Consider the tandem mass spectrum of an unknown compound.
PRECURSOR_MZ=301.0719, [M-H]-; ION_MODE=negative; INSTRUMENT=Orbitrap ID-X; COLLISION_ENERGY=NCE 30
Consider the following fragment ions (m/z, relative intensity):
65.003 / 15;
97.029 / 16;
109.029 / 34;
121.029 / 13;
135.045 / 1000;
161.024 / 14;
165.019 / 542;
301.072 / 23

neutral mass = 302.0790
precursor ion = C16H13O6-
fragments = 165.019 C8H5O4-; 135.045 C8H7O2-; 109.029 C6H5O2-
formula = C16H14O6
rdbe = 10
class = Phenylpropanoids and polyketides > Flavonoids > O-methylated flavonoids
np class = Shikimates and Phenylpropanoids / Flavonoids
groups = ketone, phenol, methoxy, benzene ring
smiles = COc1cc(O)c2c(c1)OC(c1cc(O)cc(O)c1)CC2=O
name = Blumeatin
